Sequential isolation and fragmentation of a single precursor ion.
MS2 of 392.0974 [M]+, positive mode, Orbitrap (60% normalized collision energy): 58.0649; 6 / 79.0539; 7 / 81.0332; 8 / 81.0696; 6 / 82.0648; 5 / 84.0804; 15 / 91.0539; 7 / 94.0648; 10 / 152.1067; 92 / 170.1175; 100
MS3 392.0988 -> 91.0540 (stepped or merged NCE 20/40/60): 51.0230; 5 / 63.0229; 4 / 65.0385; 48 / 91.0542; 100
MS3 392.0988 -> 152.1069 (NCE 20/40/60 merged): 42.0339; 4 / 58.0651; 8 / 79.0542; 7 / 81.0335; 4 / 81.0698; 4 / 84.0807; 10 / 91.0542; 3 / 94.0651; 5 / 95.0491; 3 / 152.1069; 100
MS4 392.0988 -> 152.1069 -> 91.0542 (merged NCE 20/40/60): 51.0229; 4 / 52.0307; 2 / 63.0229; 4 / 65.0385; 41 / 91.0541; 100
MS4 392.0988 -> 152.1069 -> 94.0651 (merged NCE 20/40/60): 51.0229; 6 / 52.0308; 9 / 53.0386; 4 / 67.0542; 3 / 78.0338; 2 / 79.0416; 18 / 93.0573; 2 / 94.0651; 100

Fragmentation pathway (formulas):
C19H22NO4S2+ -(C12H15NO4S2)-> C7H7+
C19H22NO4S2+ -(C10H8O3S2)-> C9H14NO+ -(C2H7NO)-> C7H7+
C19H22NO4S2+ -(C10H8O3S2)-> C9H14NO+ -(C3H6O)-> C6H8N+
- State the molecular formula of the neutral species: C19H22NO4S2+
- SMILES: C[N+]1(C)C2CC(OC(=O)C(O)(c3cccs3)c3cccs3)CC1C1OC12
- Which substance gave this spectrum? Tiotropium
